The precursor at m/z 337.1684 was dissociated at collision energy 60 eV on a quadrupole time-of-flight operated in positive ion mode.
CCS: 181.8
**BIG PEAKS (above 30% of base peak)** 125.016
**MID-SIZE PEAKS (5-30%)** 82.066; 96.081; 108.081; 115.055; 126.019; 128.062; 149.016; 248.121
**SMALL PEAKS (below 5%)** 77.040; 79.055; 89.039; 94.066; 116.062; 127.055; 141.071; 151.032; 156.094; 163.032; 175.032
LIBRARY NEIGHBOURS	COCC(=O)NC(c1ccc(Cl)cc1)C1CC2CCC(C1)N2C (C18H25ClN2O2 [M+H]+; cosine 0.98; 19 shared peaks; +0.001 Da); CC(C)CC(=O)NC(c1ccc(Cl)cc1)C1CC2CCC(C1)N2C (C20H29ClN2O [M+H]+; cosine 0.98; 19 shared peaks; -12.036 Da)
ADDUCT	[M+H]+
CANDIDATE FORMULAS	C18H25ClN2O2 (+2.0 ppm), C24H20N2 (-4.5 ppm), C12H25F4N2O2P (+6.4 ppm), C14H29N2O3PS (-7.5 ppm); 44 CHNOPSFCl formulas within 10 ppm
FORMULA	C18H25ClN2O2
SMILES	CC(O)C(=O)NC(c1ccc(Cl)cc1)C1CC2CCC(C1)N2C
